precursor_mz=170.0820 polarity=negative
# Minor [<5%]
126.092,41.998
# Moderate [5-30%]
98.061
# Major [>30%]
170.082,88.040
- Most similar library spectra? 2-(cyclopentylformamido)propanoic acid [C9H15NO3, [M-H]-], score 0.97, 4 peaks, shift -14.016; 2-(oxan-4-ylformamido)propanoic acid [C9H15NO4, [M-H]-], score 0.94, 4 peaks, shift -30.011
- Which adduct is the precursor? [M-H]-
- Mass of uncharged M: 171.0895
- Possible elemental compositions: C8H13NO3 (-1.6 ppm)
- Molecular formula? C8H13NO3
- Which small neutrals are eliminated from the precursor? CO2 (carbon dioxide) to 126.092
- Annotated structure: CC(NC(=O)C1CCC1)C(=O)O
- Instrument: Orbitrap ID-X
- Which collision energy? merged NCE 20/30/60
